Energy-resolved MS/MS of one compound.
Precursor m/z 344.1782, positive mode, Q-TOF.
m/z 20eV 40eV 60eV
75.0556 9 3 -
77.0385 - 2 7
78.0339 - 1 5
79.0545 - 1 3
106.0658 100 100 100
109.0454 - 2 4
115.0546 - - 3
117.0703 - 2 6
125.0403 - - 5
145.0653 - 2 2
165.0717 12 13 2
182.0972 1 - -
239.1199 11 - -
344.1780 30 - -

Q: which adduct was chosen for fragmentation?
[M+H]+
Interpreted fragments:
239.1199 C12H16FN2O2+, 165.0717 C10H10FO+
Suggest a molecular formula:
C19H22FN3O2
Annotation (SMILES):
CN(CCc1ccncc1)C(=O)NC1CCCOc2c(F)cccc21
State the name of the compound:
1-(9-fluoro-2,3,4,5-tetrahydro-1-benzoxepin-5-yl)-3-methyl-3-[2-(pyridin-4-yl)ethyl]urea
